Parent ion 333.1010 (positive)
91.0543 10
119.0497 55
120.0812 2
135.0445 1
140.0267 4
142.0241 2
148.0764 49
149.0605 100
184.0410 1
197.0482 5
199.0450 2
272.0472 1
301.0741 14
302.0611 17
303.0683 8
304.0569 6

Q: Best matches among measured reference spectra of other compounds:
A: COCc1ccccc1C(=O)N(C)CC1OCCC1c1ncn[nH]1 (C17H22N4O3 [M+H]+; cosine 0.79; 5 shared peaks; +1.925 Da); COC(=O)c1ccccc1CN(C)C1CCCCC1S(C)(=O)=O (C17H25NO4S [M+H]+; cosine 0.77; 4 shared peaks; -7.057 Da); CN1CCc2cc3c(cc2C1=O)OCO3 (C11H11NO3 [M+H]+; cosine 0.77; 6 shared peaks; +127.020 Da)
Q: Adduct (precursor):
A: [M+H]+
Q: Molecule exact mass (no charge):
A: 332.0928
Q: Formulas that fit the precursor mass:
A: C12H20ClF3N2OS (+0.1 ppm), C17H17ClN2O3 (+2.9 ppm), C12H14F6N2O2 (-6.7 ppm); 81 CHNOPSFCl formulas within 10 ppm
Q: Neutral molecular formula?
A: C17H17ClN2O3
Q: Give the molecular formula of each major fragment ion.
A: 301.0741 C16H14ClN2O2+, 197.0482 C9H10ClN2O+, 149.0605 C9H9O2+, 148.0764 C9H10NO+, 140.0267 C7H7ClN+, 119.0497 C8H7O+, 91.0543 C7H7+
Q: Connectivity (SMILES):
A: c1c(CNc2ccc(C(=O)NC)c(Cl)c2)cccc1C(=O)OC
Q: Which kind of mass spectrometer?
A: Bruker timsTOF Pro 2
Q: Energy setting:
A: 40 eV
Q: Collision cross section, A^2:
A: 178.0
